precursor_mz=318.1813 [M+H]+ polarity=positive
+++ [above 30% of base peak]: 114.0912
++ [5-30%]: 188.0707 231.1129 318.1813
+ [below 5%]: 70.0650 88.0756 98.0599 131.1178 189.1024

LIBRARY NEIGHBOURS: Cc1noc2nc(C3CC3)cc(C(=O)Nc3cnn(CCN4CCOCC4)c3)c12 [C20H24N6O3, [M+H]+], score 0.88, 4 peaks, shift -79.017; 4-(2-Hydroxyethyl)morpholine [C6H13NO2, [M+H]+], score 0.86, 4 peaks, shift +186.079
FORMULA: C17H23N3O3
SMILES: Cc1ccc(N2C(=O)CC(NCCN3CCOCC3)C2=O)cc1
INSTRUMENT: Orbitrap ID-X
COLLISION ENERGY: 30% (normalized)
